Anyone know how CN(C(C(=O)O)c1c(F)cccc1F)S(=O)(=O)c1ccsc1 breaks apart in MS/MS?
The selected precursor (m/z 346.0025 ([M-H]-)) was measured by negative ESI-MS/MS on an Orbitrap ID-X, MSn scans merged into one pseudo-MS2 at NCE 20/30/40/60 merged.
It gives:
MZ	I	assignment
56.980	11
82.996	100	C4H3S-
146.958	44	C4H3O2S2-
